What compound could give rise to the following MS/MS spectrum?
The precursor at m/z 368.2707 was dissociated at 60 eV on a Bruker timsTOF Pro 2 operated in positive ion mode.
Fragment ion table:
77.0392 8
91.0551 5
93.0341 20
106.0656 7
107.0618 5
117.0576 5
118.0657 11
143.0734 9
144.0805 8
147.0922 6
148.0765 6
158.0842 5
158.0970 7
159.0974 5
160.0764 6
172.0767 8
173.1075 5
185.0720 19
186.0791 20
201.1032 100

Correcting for [M+H]+, the parent compound comes out at 368.2707 - 1.0073 = 367.2634 Da.
Tolerance 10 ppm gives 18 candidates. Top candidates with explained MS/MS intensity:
C20H34FN3O2 -0.2 ppm, 27%
C21H38NO2P -1.6 ppm, 25%
C15H35ClFN7 +2.1 ppm, 60%
C23H33N3O +2.9 ppm, 96%
C16H30FN9 +7.1 ppm, 31%
Chosen: C23H33N3O. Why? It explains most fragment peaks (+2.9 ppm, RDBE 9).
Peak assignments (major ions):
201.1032 C12H13N2O+, loss of C11H21N
186.0791 C11H10N2O+, loss of C12H24N
185.0720 C11H9N2O+, loss of C12H25N
173.1075 C11H13N2+, loss of C12H21NO
172.0767 C11H10NO+, loss of C12H24N2
158.0842 C10H10N2+, loss of C13H24NO
147.0922 C9H11N2+, loss of C14H23NO
107.0618 C6H7N2+, loss of C17H27NO
77.0392 C6H5+, loss of C17H29N3O; phenyl
Everything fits 1,5-dimethyl-2-phenyl-4-[({spiro[5.5]undecan-3-yl}amino)methyl]-2,3-dihydro-1H-pyrazol-3-one, C23H33N3O, SMILES Cc1c(CNC2CCC3(CCCCC3)CC2)c(=O)n(-c2ccccc2)n1C.
